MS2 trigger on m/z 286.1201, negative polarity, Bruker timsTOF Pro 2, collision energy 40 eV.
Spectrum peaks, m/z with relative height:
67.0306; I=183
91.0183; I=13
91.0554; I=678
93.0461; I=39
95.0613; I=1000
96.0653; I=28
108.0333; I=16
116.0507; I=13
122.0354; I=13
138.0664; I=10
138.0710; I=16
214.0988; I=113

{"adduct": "[M-H]-", "formula": "C15H17N3O3", "smiles": "CCn1cc(C(=O)NCCc2cccc(C(=O)O)c2)cn1"}
